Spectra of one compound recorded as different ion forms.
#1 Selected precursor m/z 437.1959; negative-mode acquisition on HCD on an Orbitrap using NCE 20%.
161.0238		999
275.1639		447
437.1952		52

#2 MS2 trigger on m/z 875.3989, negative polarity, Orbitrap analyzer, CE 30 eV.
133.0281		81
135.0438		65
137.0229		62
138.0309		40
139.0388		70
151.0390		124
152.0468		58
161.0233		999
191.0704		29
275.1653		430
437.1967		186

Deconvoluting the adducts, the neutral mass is 438.2032 from 437.1959 as [M-H]-, 438.2031 from 875.3989 as [2M-H]-.
- Assigned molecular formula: C26H30O6
- Main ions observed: from the [2M-H]- precursor, 161.0233 C9H5O3-; 151.0390 C8H7O3-; 139.0388 C7H7O3-; 135.0438 C8H7O2-; 133.0281 C8H5O2-
- Any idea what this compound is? Kurarinone
- Structure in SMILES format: C=C(C)C(CC=C(C)C)Cc1c(O)cc(OC)c2c1OC(c1ccc(O)cc1O)CC2=O
- Which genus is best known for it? Sophora
